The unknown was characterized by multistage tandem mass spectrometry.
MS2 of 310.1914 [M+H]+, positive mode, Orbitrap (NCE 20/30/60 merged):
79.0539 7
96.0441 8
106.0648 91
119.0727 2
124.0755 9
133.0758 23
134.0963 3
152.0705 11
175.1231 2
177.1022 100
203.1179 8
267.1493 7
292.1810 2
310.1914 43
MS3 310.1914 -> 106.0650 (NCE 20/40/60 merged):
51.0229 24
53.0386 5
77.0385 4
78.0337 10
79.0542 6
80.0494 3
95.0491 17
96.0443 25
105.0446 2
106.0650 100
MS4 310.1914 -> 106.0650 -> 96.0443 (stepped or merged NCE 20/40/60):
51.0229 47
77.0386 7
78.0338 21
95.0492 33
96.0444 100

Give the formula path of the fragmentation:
C19H24N3O+ -(C12H16N2O)-> C7H8N+
Q: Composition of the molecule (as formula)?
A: C19H23N3O
Q: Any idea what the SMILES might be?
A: CCc1cccnc1C(=O)N1CCN(c2cccc(C)c2)CC1
